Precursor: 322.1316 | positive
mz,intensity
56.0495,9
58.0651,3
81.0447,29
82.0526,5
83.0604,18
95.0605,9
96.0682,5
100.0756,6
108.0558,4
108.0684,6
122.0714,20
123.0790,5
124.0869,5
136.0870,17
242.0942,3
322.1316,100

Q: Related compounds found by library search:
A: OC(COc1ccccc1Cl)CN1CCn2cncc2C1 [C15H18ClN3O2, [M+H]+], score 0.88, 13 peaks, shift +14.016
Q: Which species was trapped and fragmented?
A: [M+H]+
Q: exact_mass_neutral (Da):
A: 321.1244
Q: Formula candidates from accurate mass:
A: C16H20ClN3O2 (-0.3 ppm), C11H17F2N5O4 (-1.7 ppm), C12H21FN3O4P (-3.3 ppm), C14H24FNO2S2 (+3.3 ppm); 20 CHNOPSFCl formulas within 5 ppm
Q: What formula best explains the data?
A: C16H20ClN3O2
Q: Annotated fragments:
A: 122.0714 C6H8N3+; 83.0604 C4H7N2+; 81.0447 C4H5N2+
Q: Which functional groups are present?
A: alcohol, tertiary amine, benzene ring, imidazole, aryl chloride
Q: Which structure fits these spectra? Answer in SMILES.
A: Cc1ccc(Cl)c(OCC(O)CN2CCn3cncc3C2)c1
Q: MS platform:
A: Orbitrap ID-X
Q: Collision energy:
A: NCE 20/45/60 merged
